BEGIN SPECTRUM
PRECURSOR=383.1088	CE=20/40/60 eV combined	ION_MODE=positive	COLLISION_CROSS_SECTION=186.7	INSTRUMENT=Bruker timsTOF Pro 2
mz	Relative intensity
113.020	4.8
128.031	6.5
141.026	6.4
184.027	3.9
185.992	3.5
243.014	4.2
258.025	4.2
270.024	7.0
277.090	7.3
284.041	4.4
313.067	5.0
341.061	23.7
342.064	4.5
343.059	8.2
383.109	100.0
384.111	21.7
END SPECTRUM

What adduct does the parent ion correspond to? [M+H]+. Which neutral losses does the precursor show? C3H6 (propene) to 341.061. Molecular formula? C17H17ClF2N4O2. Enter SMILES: n1(-c2ccc(F)cc2F)ncc(N2CCN(C(C)C)C(=O)C2)c(Cl)c1=O. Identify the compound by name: 4-chloro-2-(2,4-difluorophenyl)-5-[3-oxo-4-(propan-2-yl)piperazin-1-yl]-2,3-dihydropyridazin-3-one.
